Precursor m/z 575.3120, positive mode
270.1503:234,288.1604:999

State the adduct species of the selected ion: [2M+H]+. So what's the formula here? C17H21NO3. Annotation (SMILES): O=C(Cc1cccc(C(=O)O)c1)NCC12CCC(CC1)C2. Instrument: Bruker timsTOF Pro 2. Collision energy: 40 eV. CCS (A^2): 243.3.
